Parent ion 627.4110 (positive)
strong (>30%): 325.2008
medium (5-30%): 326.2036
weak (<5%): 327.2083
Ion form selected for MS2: [2M+Na]+
Molecule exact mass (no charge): 302.2107
What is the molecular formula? C17H26N4O
Label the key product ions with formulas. 325.2008 C17H26N4NaO+
Instrument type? Bruker timsTOF Pro 2
Energy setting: stepped 20/40/60 eV
CCS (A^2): 249.7
